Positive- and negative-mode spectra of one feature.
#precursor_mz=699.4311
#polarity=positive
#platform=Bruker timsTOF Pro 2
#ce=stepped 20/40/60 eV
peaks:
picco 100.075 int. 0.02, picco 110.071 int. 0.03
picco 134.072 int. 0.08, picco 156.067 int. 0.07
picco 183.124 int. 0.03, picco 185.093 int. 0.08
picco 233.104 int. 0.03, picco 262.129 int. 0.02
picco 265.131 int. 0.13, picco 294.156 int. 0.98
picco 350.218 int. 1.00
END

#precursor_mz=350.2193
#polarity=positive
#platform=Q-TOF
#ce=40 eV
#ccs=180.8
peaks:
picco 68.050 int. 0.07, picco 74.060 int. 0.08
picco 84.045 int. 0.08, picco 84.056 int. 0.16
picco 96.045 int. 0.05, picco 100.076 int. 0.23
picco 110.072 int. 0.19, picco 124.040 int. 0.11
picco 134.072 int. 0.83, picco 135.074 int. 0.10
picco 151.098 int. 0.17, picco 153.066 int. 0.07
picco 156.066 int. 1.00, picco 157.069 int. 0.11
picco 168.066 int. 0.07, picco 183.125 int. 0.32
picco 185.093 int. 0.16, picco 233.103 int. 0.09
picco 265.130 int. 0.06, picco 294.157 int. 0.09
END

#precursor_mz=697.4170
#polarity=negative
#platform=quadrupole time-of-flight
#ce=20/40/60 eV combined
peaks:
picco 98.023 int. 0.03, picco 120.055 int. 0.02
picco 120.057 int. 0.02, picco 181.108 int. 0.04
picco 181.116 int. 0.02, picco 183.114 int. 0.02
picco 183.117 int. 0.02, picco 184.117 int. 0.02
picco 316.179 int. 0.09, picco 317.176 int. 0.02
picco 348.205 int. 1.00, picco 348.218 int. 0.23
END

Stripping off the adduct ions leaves 349.2119 from 699.4311 as [2M+H]+; 349.2120 from 350.2193 as [M+H]+; 349.2121 from 697.4170 as [2M-H]-.
Question: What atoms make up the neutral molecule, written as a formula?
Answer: C17H27N5O3
Question: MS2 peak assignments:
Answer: from the [M+H]+ precursor, 183.125 C8H15N4O+; 156.066 C7H10NO3+; 134.072 C7H8N3+; 110.072 C5H8N3+; 100.076 C5H10NO+
Question: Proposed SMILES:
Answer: COC1CC(c2nc(C)n[nH]2)N(C(=O)C2CC(=O)N(C(C)(C)C)C2)C1
